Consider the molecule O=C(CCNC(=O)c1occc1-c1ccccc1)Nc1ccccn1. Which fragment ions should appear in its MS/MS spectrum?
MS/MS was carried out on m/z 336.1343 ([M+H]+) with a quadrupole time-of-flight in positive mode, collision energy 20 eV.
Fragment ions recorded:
strong (>30%): 336.136 [C19H18N3O3+] 242.082 [C14H12NO3+] 200.071 [C12H10NO2+] 171.045 [C11H7O2+] 149.072 [C8H9N2O+]
medium (5-30%): 188.071 [C11H10NO2+] 131.061 [C8H7N2+] 95.061 [C5H7N2+]
weak (<5%): 192.078 [C9H10N3O2+]
CCS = 176.2
